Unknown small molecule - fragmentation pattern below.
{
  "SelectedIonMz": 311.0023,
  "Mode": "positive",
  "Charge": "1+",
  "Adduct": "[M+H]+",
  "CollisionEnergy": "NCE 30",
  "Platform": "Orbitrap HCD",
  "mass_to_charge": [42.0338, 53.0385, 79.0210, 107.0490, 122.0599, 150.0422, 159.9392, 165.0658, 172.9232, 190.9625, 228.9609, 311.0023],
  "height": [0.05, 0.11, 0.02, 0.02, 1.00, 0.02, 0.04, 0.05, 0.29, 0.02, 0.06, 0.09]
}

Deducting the [M+H]+ adduct from the precursor gives 311.0023 - 1.0073 = 309.9950 Da.
Allowing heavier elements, C12H11BrN2O3 fits at -0.9 ppm (RDBE 8).
Annotated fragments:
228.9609 C7H6BrN2O2+, loss of C5H6O
172.9232 C5H2BrO2+, loss of C7H10N2O
165.0658 C8H9N2O2+, loss of C4H3BrO
159.9392 C4H3BrNO+, loss of C8H9NO2
122.0599 C7H8NO+, loss of C5H4BrNO2
53.0385 C4H5+, loss of C8H7BrN2O3
42.0338 C2H4N+, loss of C10H8BrNO3
Interpreted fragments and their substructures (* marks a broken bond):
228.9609 *C(C)=NNC(=O)c1ccc(Br)o1
172.9232 *C(=O)c1ccc(Br)o1
165.0658 *C(=O)NN=C(C)c1ccc(C)o1
122.0599 *N=C(C)c1ccc(C)o1
The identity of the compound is CC(=NNC(=O)c1ccc(Br)o1)c1ccc(C)o1, formula C12H11BrN2O3.
